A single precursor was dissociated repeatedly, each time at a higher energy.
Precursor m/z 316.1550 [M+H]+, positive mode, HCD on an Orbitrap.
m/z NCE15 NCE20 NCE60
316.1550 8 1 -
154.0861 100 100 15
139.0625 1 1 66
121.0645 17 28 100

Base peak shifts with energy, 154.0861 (C8H12NO2+) first, then 121.0645 (C8H9O+) at the top of the ramp.
Question: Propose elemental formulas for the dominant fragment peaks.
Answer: 154.0861 C8H12NO2+; 139.0625 C7H9NO2+; 121.0645 C8H9O+
Question: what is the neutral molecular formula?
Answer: C18H21NO4
Question: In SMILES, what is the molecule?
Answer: COc1ccc(CCC(=O)Nc2cc(OC)ccc2OC)cc1
Question: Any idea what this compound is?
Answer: N-(2,5-dimethoxyphenyl)-3-(4-methoxyphenyl)propanamide
